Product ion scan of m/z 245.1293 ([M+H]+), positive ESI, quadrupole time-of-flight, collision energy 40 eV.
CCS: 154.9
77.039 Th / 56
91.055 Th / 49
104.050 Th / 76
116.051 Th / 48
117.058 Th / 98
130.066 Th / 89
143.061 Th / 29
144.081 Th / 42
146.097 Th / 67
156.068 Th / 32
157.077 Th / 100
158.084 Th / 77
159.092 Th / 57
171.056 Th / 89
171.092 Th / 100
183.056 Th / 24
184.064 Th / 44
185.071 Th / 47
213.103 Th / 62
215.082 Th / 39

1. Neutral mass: 244.1212
2. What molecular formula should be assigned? C14H16N2O2
3. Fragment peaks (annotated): 213.103 C13H13N2O+; 171.092 C11H11N2+; 171.056 C10H7N2O+; 158.084 C10H10N2+; 157.077 C10H9N2+
4. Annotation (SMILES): CCCc1c(C(=O)OC)cnn1-c1ccccc1
